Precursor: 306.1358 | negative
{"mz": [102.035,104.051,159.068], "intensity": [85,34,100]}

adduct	[M-H]-
candidate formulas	C17H17N5O (-0.8 ppm), C17H25NS2 (+0.8 ppm), C12H17F4N5 (+3.5 ppm), C16H21NO5 (+3.6 ppm), C14H18FN5O2 (-4.5 ppm); 12 CHNOPSFCl formulas within 5 ppm
formula	C17H17N5O
precursor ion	C17H16N5O-
fragments	159.068 C8H7N4-; 104.051 C7H6N-; 102.035 C7H4N-
smiles	CC(NC(=O)Cn1nnc(-c2ccccc2)n1)c1ccccc1
instrument	Orbitrap ID-X
collision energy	NCE 20%
